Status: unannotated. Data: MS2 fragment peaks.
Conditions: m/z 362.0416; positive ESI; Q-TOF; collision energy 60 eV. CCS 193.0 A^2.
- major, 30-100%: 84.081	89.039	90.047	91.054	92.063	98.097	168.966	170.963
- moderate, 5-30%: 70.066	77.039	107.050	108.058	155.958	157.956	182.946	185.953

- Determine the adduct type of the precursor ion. [M+H]+
- Uncharged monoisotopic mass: 361.0347
- Identify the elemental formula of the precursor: C14H21BrNO3S+
- Annotate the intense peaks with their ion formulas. 91.054 C7H7+; 90.047 C7H6+; 84.081 C5H10N+
- How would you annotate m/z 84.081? C5H10N+
- m/z 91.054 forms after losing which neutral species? C7H14BrNO3S
- Key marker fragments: 84.081 = tetrahydropyridinium (piperidine type), 77.039 = phenyl
- Formula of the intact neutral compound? C14H20BrNO3S
- Ring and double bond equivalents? 5
- Can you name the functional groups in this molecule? methoxy, sulfonamide, benzene ring, piperidine, aryl bromide
- Suggested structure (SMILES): COc1cc(C)c(Br)cc1S(=O)(=O)N1CCCC(C)C1
